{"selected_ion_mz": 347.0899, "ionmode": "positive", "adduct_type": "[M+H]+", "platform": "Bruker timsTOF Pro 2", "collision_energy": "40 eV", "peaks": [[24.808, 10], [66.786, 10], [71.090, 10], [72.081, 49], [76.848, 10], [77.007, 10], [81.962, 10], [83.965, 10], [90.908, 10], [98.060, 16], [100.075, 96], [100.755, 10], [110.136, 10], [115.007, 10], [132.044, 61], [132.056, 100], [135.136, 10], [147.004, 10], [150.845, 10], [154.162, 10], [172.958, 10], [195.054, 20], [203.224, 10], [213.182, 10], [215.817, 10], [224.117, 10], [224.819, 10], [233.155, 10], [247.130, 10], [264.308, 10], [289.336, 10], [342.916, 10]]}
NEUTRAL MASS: 346.0821
PRECURSOR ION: C14H20FN2O3S2+
FRAGMENTS: 100.075 C5H10NO+, 98.060 C5H8NO+, 83.965 C3OS+, 72.081 C4H10N+
FORMULA: C14H19FN2O3S2
GROUPS: amide; sulfonamide; thioether; benzene ring; aryl fluoride
SMILES: CCC(C)NC(=O)C1CSCN1S(=O)(=O)c1ccccc1F
